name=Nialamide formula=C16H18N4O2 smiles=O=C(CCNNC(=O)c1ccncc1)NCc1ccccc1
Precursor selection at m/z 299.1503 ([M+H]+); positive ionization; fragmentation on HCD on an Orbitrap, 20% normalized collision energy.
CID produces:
major [over 30%]: 192.077 / 138.066 / 91.054 / 299.150 / 150.066 / 162.091
moderate [5 to 30%]: 106.029 / 240.113 / 108.081 / 228.113 / 150.091
minor [up to 5%]: 281.140 / 121.040 / 176.118 / 55.018
